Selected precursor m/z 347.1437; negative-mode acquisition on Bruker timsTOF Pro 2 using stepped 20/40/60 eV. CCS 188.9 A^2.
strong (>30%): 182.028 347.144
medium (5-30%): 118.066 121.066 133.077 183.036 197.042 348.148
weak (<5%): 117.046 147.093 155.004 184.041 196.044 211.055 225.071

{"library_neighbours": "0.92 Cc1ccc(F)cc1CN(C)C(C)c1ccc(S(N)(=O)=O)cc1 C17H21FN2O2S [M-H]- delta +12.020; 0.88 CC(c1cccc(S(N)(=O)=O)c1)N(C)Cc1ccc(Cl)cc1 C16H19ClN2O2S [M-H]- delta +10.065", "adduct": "[M-H]-", "neutral_mass": "348.1508", "formula": "C18H24N2O3S", "fragments": "183.036 C8H9NO2S-; 182.028 C8H8NO2S-; 121.066 C8H9O-; 118.066 C8H8N-", "rdbe": "8", "smiles": "COc1cc(CN(C)C(C)c2ccc(S(N)(=O)=O)cc2)ccc1C"}
